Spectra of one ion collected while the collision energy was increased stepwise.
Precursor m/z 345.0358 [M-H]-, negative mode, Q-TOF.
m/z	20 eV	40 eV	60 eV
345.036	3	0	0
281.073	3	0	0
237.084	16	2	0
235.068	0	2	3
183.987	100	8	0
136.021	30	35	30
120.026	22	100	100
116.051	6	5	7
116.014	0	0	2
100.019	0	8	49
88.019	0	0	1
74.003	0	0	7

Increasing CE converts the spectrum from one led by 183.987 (C7H3FNO2S-) to one led by 120.026 (C7H3FN-).
Fragments: 183.987 C7H3FNO2S-; 120.026 C7H3FN-; 100.019 C7H2N-
Formula: C16H11FN2O4S
Smiles: N#Cc1ccc(S(=O)(=O)N2c3ccccc3CC2C(=O)O)cc1F
